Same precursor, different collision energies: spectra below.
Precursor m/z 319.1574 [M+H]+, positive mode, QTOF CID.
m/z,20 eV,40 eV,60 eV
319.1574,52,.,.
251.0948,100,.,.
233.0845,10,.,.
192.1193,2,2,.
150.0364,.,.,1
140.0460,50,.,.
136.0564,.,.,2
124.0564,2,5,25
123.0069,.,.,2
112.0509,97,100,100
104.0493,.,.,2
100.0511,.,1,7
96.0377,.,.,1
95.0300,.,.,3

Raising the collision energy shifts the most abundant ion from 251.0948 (C11H12FN4O2+) to 112.0509 (C4H6N3O+).
Fragments: 251.0948 C11H12FN4O2+; 140.0460 C5H6N3O2+; 124.0564 C7H7FN+; 112.0509 C4H6N3O+
Formula: C16H19FN4O2
Smiles: O=c1n(C)cnn1CC(=O)N(c1cccc(F)c1)C1CCCC1
